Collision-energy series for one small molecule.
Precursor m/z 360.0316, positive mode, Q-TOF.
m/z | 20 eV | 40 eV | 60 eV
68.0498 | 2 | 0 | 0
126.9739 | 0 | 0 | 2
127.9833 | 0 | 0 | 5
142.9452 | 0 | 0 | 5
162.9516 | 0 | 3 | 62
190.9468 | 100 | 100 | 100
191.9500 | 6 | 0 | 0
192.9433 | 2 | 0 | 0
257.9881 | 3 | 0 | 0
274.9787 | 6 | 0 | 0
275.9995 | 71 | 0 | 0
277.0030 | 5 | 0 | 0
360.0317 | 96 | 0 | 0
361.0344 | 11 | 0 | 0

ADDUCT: [M+H]+
FRAGMENTS: 275.9995 C11H9Cl2FNO2+; 190.9468 C7H2Cl2FO+; 162.9516 C6H2Cl2F+
FORMULA: C14H12Cl2FN3O3
SMILES: C(=O)(c1cc(F)c(Cl)cc1Cl)N1CC(O)CC1c1nnc(C)o1
NAME: (3R,5R)-1-(2,4-dichloro-5-fluorobenzoyl)-5-(5-methyl-1,3,4-oxadiazol-2-yl)pyrrolidin-3-ol
